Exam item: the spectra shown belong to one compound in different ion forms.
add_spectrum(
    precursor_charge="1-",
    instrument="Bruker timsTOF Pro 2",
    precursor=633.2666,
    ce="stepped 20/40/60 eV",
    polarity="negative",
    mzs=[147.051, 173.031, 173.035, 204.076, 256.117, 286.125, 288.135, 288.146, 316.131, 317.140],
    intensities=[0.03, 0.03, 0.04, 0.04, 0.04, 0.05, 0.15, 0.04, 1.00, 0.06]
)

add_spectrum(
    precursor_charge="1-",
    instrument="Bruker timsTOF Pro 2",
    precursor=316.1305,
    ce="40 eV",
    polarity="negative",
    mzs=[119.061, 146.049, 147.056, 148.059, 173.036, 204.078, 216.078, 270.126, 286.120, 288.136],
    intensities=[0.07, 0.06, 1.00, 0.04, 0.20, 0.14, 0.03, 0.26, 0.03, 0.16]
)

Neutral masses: 317.1369 from 633.2666 as [2M-H]-; 317.1378 from 316.1305 as [M-H]-.
- Which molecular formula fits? C16H19N3O4
- Top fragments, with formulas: from the [2M-H]- precursor, 316.131 C16H18N3O4-; 288.135 C15H18N3O3-; 204.076 C10H10N3O2-; 173.035 C9H5N2O2-
- Tentative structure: O=C(CN1CCCCC(O)C1=O)Nc1ccc2c(c1)CC(=O)N2
- Title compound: 2-(3-hydroxy-2-oxoazepan-1-yl)-N-(2-oxo-2,3-dihydro-1H-indol-5-yl)acetamide
